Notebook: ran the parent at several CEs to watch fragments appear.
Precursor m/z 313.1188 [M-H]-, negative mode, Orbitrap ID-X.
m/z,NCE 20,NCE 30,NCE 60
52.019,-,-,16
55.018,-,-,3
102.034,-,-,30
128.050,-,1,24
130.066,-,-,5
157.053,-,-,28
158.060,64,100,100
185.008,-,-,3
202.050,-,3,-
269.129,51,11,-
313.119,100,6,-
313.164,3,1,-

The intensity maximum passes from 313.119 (C17H17N2O4-) at low energy to 158.060 (C10H8NO-) at high energy.
Q: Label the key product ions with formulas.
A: 269.129 C16H17N2O2-, 158.060 C10H8NO-, 157.053 C10H7NO-, 128.050 C9H6N-, 52.019 C3H2N-
Q: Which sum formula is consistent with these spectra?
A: C17H18N2O4
Q: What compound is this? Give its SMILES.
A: c1ccc2c(c1)c(=O)cc(C(=O)N1CCCC(C(=O)O)C1)n2C
